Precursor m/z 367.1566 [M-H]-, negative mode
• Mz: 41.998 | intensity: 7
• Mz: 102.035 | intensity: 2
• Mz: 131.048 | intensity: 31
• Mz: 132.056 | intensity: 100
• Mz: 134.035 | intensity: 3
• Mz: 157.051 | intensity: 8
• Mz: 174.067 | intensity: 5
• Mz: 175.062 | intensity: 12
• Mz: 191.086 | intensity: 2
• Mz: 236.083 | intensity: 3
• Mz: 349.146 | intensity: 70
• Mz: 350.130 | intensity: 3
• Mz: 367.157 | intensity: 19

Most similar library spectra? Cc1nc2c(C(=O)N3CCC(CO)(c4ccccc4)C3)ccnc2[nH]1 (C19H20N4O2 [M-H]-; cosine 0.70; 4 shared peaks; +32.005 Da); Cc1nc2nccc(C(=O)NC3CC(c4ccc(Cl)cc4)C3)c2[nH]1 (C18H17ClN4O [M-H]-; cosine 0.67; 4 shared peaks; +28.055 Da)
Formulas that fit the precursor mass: C23H20N4O (+0.4 ppm), C17H25ClF4N2 (-1.0 ppm), C9H23F3N6O6 (+2.1 ppm), C13H26F2N6S2 (+2.8 ppm), C14H26ClF5N2O (-4.1 ppm); 38 CHNOPSFCl formulas within 5 ppm
So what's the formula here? C23H20N4O
Formula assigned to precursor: C23H19N4O-
Name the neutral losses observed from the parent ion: H2O (water) to 349.146
Structure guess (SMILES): Cc1nc2nccc(C(=O)N3CCc4ccccc4C3c3ccccc3)c2[nH]1
Instrument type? Orbitrap ID-X
Collision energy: NCE 45
